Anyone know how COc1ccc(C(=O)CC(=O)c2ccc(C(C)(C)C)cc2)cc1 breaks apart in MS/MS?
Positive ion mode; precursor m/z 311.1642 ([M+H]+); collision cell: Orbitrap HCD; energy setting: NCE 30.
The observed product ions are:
S [above 30% of base peak]: 135.044 [C8H7O2+]	161.096 [C11H13O+] | M [5-30%]: 177.055 [C10H9O3+]	311.164 [C20H23O3+]
